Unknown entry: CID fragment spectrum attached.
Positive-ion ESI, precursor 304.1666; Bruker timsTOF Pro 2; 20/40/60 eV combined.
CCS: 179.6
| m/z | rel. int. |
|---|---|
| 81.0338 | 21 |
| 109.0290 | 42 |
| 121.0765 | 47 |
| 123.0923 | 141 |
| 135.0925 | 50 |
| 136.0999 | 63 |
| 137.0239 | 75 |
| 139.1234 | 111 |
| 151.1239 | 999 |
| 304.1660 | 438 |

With [M+H]+ as the ion type, we get M = 304.1666 - 1.0073 = 303.1593.
Formula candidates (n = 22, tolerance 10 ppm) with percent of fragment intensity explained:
C13H22FN3O4 -0.4 ppm, 95%
C9H21N9OS +1.1 ppm, 97%
C16H21N3O3 +3.4 ppm, 100%
C14H23F2N3S +4.1 ppm, 96%
Final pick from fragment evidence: C16H21N3O3, at +3.4 ppm, RDBE 8.
Explaining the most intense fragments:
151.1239 C9H15N2+, loss of C7H7NO3
139.1234 C8H15N2+, loss of C8H7NO3
137.0239 C7H5O3+, loss of C9H17N3
136.0999 C8H12N2+, loss of C8H10NO3
135.0925 C8H11N2+, loss of C8H11NO3
123.0923 C7H11N2+, loss of C9H11NO3
121.0765 C7H9N2+, loss of C9H13NO3
109.0290 C6H5O2+, loss of C10H17N3O
Correct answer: CCc1nn(C)c(CC)c1CNC(=O)c1cc(O)cc(O)c1 with formula C16H21N3O3
